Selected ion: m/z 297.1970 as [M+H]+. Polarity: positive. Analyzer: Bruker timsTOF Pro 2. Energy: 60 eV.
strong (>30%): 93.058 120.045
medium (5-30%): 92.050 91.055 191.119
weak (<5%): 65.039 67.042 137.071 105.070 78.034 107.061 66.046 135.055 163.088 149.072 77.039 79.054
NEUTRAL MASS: 296.1889
PRECURSOR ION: C19H25N2O+
FRAGMENTS: 120.045 C7H6NO+, 93.058 C6H7N+, 92.050 C6H6N+
FORMULA: C19H24N2O
SMILES: CC(C)C(CNC(=O)Cc1cccnc1)Cc1ccccc1
